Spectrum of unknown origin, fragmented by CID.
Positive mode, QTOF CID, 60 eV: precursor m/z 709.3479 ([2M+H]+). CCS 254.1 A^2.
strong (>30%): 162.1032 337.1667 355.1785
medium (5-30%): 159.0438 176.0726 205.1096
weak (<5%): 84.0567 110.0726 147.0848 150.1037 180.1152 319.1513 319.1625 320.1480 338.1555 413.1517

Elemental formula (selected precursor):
C38H45N8O6+
Determine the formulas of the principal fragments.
337.1667 C19H21N4O2+; 205.1096 C10H13N4O+; 176.0726 C10H10NO2+; 162.1032 C9H12N3+; 159.0438 C10H7O2+; 110.0726 C5H8N3+; 84.0567 C3H6N3+
Which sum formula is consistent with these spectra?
C19H22N4O3
What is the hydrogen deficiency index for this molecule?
11
What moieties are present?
amide; alcohol; benzene ring; furan
Enter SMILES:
c1cc(C)c2oc(C(=O)NCC3CC(c4nncn4C)CC3O)cc2c1
